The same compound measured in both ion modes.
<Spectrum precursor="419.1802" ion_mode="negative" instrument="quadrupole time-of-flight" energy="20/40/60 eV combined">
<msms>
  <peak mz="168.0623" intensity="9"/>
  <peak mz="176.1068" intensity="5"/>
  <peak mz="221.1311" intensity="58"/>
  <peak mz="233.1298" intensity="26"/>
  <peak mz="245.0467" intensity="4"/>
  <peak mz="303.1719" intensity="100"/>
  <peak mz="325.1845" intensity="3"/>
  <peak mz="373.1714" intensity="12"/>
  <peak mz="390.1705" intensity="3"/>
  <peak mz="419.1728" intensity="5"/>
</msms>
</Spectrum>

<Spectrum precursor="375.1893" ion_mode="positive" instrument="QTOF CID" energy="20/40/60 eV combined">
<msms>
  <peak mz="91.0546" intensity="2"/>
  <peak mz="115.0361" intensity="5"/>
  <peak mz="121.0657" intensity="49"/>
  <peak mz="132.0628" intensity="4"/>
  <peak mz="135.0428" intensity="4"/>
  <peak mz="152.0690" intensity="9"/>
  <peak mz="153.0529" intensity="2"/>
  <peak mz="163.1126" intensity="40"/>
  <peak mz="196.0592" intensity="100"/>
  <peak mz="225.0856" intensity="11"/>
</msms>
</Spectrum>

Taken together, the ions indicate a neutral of 374.1820 from 419.1802 as [M+HCOO]-, 374.1820 from 375.1893 as [M+H]+.
FORMULA: C18H25F3N2O3
FRAGMENTS: from the [M+H]+ precursor, 225.0856 C8H12F3N2O2+, 196.0592 C7H9F3NO2+, 152.0690 C6H9F3N+, 135.0428 C6H6F3+, 115.0361 C3H6F3O+
SMILES: CCCOc1ccc(CNC(=O)N2CCC(O)(C(F)(F)F)CC2)c(C)c1
NAME: 4-hydroxy-N-[(2-methyl-4-propoxyphenyl)methyl]-4-(trifluoromethyl)piperidine-1-carboxamide
